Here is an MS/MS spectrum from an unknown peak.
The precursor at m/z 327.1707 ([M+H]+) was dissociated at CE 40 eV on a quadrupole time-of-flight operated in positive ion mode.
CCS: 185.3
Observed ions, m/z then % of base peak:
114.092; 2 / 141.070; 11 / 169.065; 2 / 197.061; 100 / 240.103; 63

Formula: C19H22N2O3
Smiles: O=C(NCCN1CCOCC1)c1ccc(Oc2ccccc2)cc1
